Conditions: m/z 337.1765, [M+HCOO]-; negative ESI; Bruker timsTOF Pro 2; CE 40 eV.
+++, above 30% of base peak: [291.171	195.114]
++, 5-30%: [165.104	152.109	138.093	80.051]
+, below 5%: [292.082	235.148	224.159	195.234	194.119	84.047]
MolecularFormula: C16H24N2O3. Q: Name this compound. 1-cyclopropanecarbonyl-N-{7-oxabicyclo[2.2.1]heptan-2-yl}piperidine-3-carboxamide. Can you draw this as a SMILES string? O=C(NC1CC2CCC1O2)C1CCCN(C(=O)C2CC2)C1.
